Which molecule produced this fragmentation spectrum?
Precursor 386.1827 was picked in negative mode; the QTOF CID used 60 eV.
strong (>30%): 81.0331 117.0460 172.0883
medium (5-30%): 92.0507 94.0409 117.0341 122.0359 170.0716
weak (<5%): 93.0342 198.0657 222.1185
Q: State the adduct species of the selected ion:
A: [M+HCOO]-
Q: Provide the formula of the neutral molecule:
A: C18H23N5O2
Q: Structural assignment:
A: c1nnc(CCC(=O)NC2CCC(=O)NC2(C)C)n1-c1ccccc1
Q: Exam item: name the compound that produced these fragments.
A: N-(2,2-dimethyl-6-oxopiperidin-3-yl)-3-(4-phenyl-4H-1,2,4-triazol-3-yl)propanamide
